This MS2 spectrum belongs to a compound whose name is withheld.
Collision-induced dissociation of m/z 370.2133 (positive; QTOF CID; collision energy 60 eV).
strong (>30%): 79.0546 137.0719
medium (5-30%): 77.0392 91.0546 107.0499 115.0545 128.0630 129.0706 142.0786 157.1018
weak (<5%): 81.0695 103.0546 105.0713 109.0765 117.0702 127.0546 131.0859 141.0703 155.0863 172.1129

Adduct [M+H]+ -> M = 370.2133 - 1.0073 = 369.2060 Da
Even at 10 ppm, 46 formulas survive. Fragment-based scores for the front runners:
C14H27N9OS +0.3 ppm, 100%
C21H27N3O3 +2.1 ppm, 100%
C15H28N7O2P +4.9 ppm, 100%
C14H24FN9O2 +6.3 ppm, 100%
Result: C21H27N3O3 (+2.1 ppm, RDBE 10). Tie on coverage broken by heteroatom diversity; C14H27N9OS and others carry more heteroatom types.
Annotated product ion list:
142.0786 C11H10+, loss of C10H18N3O3
137.0719 C7H9N2O+, loss of C14H19NO2
129.0706 C10H9+, loss of C11H19N3O3
107.0499 C7H7O+, loss of C14H21N3O2
79.0546 C6H7+, loss of C15H21N3O3
So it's Cc1nn(C)c(C)c1C(=O)N1CCC(C(CC(=O)O)c2ccccc2)CC1, which fits C21H27N3O3.
